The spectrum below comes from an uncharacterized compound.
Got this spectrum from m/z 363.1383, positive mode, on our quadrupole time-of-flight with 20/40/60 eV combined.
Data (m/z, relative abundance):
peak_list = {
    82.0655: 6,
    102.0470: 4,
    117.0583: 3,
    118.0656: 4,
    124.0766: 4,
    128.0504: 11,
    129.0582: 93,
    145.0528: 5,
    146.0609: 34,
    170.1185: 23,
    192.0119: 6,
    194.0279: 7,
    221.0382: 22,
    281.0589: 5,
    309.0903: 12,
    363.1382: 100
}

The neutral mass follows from [M+H]+ as 363.1383 - 1.0073 = 362.1310 Da.
We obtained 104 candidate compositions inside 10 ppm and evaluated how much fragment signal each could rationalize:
C17H20FN4O2P +0.6 ppm, 93%
C16H16F2N6O2 +2.1 ppm, 90%
C9H24FN6O4PS +2.4 ppm, 93%
C18H22N2O4S +2.7 ppm, 100%
Highest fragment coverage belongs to C18H22N2O4S, which deviates by +2.7 ppm and has RDBE 9.
Subformula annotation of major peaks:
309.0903 C14H17N2O4S+, loss of C4H6
281.0589 C12H13N2O4S+, loss of C6H10
221.0382 C10H9N2O2S+, loss of C8H14O2
194.0279 C9H8NO2S+, loss of C9H15NO2
192.0119 C9H6NO2S+, loss of C9H17NO2
170.1185 C9H16NO2+, loss of C9H7NO2S
129.0582 C9H7N+, loss of C9H16NO4S
128.0504 C9H6N+, loss of C9H17NO4S
82.0655 C5H8N+, loss of C13H15NO4S
Structure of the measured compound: ethyl 3-[N-(cyclopropylmethyl)isoquinoline-5-sulfonamido]propanoate, C18H22N2O4S, CCOC(=O)CCN(CC1CC1)S(=O)(=O)c1cccc2cnccc12.
